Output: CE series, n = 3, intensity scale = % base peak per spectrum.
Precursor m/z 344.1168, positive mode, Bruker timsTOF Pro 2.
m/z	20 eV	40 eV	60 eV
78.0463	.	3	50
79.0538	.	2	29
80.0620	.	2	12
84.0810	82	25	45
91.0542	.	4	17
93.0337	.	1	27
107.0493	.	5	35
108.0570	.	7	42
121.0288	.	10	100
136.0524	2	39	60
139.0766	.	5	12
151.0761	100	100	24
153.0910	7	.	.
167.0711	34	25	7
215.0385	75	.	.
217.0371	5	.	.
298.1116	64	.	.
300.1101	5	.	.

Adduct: [M+H]+
Fragments: 298.1116 C14H20NO4S+; 215.0385 C9H11O4S+; 151.0761 C9H11O2+; 139.0766 C8H11O2+; 136.0524 C8H8O2+; 108.0570 C7H8O+; 107.0493 C7H7O+; 93.0337 C6H5O+
Formula: C15H21NO6S
Smiles: COc1cc(C)c(S(=O)(=O)N2CCCCC2C(=O)O)cc1OC
